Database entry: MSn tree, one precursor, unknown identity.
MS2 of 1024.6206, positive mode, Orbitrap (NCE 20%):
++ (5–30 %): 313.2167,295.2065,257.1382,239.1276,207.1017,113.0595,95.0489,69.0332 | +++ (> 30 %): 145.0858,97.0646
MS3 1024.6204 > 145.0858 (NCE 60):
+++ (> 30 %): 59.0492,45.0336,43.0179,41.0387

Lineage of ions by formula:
C54H90NO17+ -(C47H77NO14)-> C7H13O3+
Q: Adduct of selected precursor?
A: [M+NH4]+
Q: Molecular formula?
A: C54H86O17
Q: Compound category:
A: Steroidal glycosides
Q: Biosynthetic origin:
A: Terpenoids; Steroids
Q: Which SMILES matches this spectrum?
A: CC=C(C)C(=O)OC1CC2C(CC=C3CC(OC4CC(OC)C(OC5CC(OC)C(OC6CC(OC)C(OC7CC(OC)C(O)C(C)O7)C(C)O6)C(C)O5)C(C)O4)CCC32C)C2(O)CCC(C(C)=O)C12C
